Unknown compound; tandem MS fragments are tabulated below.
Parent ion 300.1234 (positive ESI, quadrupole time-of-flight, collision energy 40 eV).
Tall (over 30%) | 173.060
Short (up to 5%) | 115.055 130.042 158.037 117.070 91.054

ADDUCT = [M+H-NH3]+
FORMULA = C17H20N2O4
SMILES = CCc1ccc2occ(C(=O)N3CCOC(C)C3C(N)=O)c2c1
